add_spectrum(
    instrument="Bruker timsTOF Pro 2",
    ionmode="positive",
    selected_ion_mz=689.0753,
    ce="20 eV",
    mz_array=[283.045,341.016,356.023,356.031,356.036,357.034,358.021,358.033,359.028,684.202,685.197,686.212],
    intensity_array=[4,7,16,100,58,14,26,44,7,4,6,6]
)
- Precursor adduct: [2M+Na]+
- Neutral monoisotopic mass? 333.0438
- Molecular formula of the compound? C13H16ClNO5S
